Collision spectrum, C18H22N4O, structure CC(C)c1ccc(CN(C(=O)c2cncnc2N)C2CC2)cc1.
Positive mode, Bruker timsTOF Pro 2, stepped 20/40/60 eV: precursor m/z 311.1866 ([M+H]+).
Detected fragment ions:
|m/z|abundance|
|:---|:---|
|311.187|1.00|
|179.094|0.02|
|177.078|0.02|
|133.102|0.80|
|131.087|0.05|
|118.078|0.11|
|117.071|0.14|
|115.055|0.04|
|105.071|0.46|
|103.055|0.04|
|93.071|0.02|
|91.055|0.13|
|79.055|0.03|
|77.039|0.03|
CCS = 180.6
